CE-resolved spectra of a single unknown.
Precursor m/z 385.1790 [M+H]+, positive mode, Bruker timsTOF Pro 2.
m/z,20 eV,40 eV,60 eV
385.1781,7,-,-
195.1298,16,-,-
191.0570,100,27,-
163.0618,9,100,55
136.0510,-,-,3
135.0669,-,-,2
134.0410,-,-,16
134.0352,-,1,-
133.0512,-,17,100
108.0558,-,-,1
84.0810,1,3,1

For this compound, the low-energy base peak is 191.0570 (C8H7N4O2+) and the high-energy base peak is 133.0512 (C6H5N4+).
Label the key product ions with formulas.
195.1298 C11H16FN2+, 191.0570 C8H7N4O2+, 163.0618 C7H7N4O+, 134.0410 C8H5FN+, 133.0512 C6H5N4+
Which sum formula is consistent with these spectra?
C19H21FN6O2
Deduced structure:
Cn1ncc2c(=O)n(CC(=O)N3CCC(Nc4ccccc4F)CC3)cnc21
